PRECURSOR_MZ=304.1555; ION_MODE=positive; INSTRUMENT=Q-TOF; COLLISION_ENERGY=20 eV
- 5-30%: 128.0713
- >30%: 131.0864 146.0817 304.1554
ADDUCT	[M+H]+
CANDIDATE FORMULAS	C8H23FN5O4P (+3.5 ppm), C17H21NO4 (+3.8 ppm), C12H22ClN5O2 (+6.7 ppm), C14H25NO4S (-7.3 ppm); 24 CHNOPSFCl formulas within 10 ppm
FORMULA	C17H21NO4
FRAGMENTS	146.0817 C6H12NO3+; 131.0864 C10H11+; 128.0713 C6H10NO2+
GROUPS	carboxylic acid, amide, benzene ring, morpholine
SMILES	O=C(O)CC1CN(C(=O)C2CCCc3ccccc32)CCO1
